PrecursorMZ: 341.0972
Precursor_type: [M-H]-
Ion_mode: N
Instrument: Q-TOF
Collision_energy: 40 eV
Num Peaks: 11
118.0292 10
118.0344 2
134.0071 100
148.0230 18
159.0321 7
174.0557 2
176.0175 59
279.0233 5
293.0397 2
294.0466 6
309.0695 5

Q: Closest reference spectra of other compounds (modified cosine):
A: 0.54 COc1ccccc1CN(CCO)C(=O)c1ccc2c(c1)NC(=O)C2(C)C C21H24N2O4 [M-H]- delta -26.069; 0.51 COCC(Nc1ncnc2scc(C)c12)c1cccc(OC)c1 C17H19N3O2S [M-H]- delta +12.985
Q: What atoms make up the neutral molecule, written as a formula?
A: C18H18N2O3S
Q: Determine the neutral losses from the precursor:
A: CH4O (methanol) to 309.0695
Q: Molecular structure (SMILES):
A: COCC(NC(=O)c1ccc2ncsc2c1)c1cccc(OC)c1
